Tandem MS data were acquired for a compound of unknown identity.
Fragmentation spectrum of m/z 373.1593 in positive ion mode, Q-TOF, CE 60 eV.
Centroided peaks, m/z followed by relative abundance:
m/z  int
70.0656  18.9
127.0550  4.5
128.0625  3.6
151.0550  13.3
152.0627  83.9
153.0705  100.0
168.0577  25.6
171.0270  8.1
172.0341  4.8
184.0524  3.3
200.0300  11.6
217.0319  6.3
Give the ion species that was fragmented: [M+H]+. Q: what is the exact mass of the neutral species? 372.1508. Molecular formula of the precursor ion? C20H25N2O3S+. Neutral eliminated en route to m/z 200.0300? C8H17N2O2. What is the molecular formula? C20H24N2O3S. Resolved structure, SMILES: CCCNC(=O)C1CCCN1S(=O)(=O)c1ccccc1-c1ccccc1. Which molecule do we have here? 1-{[1,1'-biphenyl]-2-sulfonyl}-N-propylpyrrolidine-2-carboxamide.
